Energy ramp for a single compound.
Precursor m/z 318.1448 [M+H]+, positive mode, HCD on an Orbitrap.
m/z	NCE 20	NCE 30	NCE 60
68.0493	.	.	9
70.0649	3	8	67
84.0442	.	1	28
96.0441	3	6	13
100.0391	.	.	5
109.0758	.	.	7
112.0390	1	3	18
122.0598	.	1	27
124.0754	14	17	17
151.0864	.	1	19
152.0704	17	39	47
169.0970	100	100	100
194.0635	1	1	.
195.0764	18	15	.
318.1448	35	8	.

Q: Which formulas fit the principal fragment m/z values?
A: 195.0764 C9H11N2O3+, 169.0970 C8H13N2O2+, 152.0704 C8H10NO2+, 151.0864 C8H11N2O+, 124.0754 C7H10NO+, 122.0598 C7H8NO+, 112.0390 C5H6NO2+, 96.0441 C5H6NO+
Q: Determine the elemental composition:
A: C16H19N3O4
Q: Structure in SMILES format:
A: COc1ccc(NC(=O)N2CC(CN3C(=O)CCC3=O)C2)cc1
